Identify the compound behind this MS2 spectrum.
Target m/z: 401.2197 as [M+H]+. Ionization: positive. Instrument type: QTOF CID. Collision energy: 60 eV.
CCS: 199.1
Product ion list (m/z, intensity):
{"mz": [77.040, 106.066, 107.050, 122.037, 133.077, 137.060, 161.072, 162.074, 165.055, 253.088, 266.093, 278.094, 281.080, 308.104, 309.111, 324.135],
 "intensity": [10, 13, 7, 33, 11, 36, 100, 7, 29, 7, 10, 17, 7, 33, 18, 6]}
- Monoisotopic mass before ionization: 400.2111
- What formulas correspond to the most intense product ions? 308.104 C17H14N3O3+; 165.055 C9H9O3+; 161.072 C9H9N2O+; 137.060 C8H9O2+; 122.037 C5H4N3O+
- m/z 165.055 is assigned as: C9H9O3+
- Precursor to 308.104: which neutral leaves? C4H15NO
- Marker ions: 77.040 = phenyl
- Suggest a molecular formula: C21H28N4O4
- Canonical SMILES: COc1cc(OC)cc(C(=O)NCC2CCn3ncc(C(=O)NC(C)C)c3C2)c1
